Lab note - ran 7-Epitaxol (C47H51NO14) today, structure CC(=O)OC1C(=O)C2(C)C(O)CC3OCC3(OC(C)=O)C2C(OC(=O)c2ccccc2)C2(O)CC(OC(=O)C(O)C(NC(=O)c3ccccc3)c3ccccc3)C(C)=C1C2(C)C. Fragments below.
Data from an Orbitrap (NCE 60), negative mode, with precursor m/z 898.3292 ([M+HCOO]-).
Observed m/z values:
LARGE: 319.1536 121.0289
MEDIUM: 165.0914
SMALL: 229.1225 191.0706 111.0445 97.0290 85.0290
